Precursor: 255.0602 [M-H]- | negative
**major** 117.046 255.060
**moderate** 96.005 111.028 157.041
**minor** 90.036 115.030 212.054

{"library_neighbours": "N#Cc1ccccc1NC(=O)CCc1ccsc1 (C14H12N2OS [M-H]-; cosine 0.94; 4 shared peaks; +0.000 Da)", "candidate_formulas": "C10H15ClF2O3 (-1.2 ppm), C14H12N2OS (+1.7 ppm), C16H13ClO (+7.7 ppm); 27 CHNOPSFCl formulas within 10 ppm", "formula": "C14H12N2OS", "fragments": "157.041 C9H5N2O-, 117.046 C7H5N2-, 111.028 C6H7S-, 96.005 C5H4S-", "groups": "amide, nitrile, benzene ring, thiophene", "smiles": "N#Cc1ccc(NC(=O)CCc2ccsc2)cc1", "name": "N-(4-cyanophenyl)-3-(thiophen-3-yl)propanamide", "instrument": "Bruker timsTOF Pro 2", "collision_energy": "20/40/60 eV combined", "ccs": "161.6"}
